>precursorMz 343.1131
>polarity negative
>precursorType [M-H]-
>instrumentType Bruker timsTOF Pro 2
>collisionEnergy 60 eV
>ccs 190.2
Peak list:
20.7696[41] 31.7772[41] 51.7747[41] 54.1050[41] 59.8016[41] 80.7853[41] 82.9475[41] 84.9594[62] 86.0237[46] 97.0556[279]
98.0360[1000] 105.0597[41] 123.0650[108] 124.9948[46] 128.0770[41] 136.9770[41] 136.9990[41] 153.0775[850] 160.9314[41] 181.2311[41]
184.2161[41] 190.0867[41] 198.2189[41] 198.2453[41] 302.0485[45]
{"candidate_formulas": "C13H15F3N6O2 (-1.4 ppm), C14H24F3O2PS (+5.0 ppm), C11H23ClFN4O3P (+6.8 ppm), C16H19F3N2OS (+9.8 ppm); 82 CHNOPSFCl formulas within 10 ppm", "formula": "C13H15F3N6O2", "precursor_ion": "C13H14F3N6O2-", "fragments": "153.0775 C6H9N4O-, 98.0360 C3H4N3O-", "smiles": "Cc1cc(C(F)(F)F)nn1CC(=O)NC1CCOC1c1ncn[nH]1"}
